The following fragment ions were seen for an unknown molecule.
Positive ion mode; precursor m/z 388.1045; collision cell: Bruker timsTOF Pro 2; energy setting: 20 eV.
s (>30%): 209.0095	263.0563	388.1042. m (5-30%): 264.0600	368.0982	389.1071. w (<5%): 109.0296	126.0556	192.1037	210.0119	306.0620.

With [M+H]+ as the ion type, we get M = 388.1045 - 1.0073 = 387.0972.
Got 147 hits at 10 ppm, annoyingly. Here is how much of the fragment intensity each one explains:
C13H18F4N3O4P +0.3 ppm, 89%
C11H15FN9O4P +0.9 ppm, 89%
C18H15F2N5OS +1.8 ppm, 89%
C17H17ClF3N3O2 +2.8 ppm, 89%
The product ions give C17H17ClF3N3O2 and C13H18F4N3O4P the same support; formula: C17H17ClF3N3O2 (+2.8 ppm, RDBE 9).
My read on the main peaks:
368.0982 C17H17ClF2N3O2+, loss of hydrogen fluoride (FH)
263.0563 C11H11ClF3N2+, loss of C6H7NO2
209.0095 C7H5ClF3N2+, loss of C10H13NO2
109.0296 C6H5O2+, loss of C11H13ClF3N3
What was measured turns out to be Cc1ccc(C(=O)NC2CCN(c3ncc(C(F)(F)F)cc3Cl)CC2)o1, i.e. C17H17ClF3N3O2.
